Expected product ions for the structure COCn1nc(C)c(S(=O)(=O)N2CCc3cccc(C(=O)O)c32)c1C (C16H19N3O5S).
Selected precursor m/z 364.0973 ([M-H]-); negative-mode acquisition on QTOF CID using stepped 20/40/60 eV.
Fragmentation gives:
**ABUNDANT [30-100%]** 203.0496 [C7H11N2O3S-]; 224.1190; 320.1070 [C15H18N3O3S-]
**LESS ABUNDANT [5-30%]** 107.0615 [C6H7N2-]; 138.0799 [C7H10N2O-]; 171.0235 [C6H7N2O2S-]; 202.0419; 364.0959 [C16H18N3O5S-]
Ion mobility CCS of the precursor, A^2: 186.5
